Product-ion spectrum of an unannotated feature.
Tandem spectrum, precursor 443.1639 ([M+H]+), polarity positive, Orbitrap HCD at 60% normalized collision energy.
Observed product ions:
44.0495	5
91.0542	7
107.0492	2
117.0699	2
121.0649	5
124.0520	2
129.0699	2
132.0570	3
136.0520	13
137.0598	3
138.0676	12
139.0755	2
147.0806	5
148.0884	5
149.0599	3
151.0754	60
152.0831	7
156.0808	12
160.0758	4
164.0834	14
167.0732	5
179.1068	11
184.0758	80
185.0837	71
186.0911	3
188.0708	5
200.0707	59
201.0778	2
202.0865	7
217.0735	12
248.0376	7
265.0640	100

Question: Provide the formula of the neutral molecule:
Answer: C23H26N2O5S
Question: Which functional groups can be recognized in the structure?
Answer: methoxy; sulfonamide; benzene ring; pyridine
Question: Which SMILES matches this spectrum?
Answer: COc1ccc(CC(C)NS(=O)(=O)c2cc3c4c(c2)c(C)cc(=O)n4CC3)cc1OC
